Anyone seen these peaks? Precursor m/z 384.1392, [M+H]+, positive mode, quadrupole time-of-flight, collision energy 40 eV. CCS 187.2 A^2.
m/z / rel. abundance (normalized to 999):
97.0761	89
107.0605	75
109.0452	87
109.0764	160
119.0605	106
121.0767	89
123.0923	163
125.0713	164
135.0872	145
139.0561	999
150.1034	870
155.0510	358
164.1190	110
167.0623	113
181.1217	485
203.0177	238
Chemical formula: C17H22FN3O4S
Suggested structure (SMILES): c1cc(S(=O)(=O)N2CCOC(c3cnn(CC)c3)C2)c(C)c(F)c1OC
